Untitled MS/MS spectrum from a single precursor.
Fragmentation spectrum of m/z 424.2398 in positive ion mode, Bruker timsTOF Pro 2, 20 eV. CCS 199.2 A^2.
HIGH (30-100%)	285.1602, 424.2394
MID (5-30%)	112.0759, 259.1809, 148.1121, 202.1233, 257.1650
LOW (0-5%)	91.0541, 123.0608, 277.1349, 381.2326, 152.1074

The [M+H]+ assignment implies a neutral mass of 424.2398 - 1.0073 = 423.2325 Da.
Accurate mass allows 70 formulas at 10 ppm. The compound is C25H30FN3O2 (+0.8 ppm, 12 rings plus double bonds).
Subformula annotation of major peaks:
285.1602 C17H21N2O2+, loss of C8H10FN
259.1809 C16H23N2O+, loss of C9H8FNO
257.1650 C16H21N2O+, loss of C9H10FNO
148.1121 C10H14N+, loss of C15H17FN2O2
123.0608 C8H8F+, loss of C17H23N3O2
112.0759 C6H10NO+, loss of C19H21FN2O
91.0541 C7H7+, loss of C18H24FN3O2; benzyl/tropylium
Bond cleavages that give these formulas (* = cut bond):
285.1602 *C(=O)N1CCC(C(=O)N(Cc2ccccc2)C2CC2)CC1
259.1809 *N1CCC(C(=O)N(Cc2ccccc2)C2CC2)CC1
257.1650 *N1CCC(C(=O)N(Cc2ccccc2)C2CC2)CC1
148.1121 *N(Cc1ccccc1)C1CC1
Best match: N4-benzyl-N4-cyclopropyl-N1-[(2-fluoro-6-methylphenyl)methyl]piperidine-1,4-dicarboxamide (C25H30FN3O2), SMILES Cc1cccc(F)c1CNC(=O)N1CCC(C(=O)N(Cc2ccccc2)C2CC2)CC1
